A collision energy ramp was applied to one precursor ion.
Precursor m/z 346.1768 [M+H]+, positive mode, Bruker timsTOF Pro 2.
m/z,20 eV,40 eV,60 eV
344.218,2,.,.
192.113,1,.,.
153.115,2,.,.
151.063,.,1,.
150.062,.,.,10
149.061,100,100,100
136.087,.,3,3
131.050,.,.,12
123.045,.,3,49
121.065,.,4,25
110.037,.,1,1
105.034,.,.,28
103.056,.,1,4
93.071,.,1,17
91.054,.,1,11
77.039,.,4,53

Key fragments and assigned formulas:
149.061 C9H9O2+; 131.050 C9H7O+; 123.045 C7H7O2+; 121.065 C8H9O+; 105.034 C7H5O+; 93.071 C7H9+; 91.054 C7H7+; 77.039 C6H5+
Formula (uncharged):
C18H23N3O4
Enter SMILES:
Cc1noc(C(NCc2ccc3c(c2)OCCO3)C2CCOCC2)n1
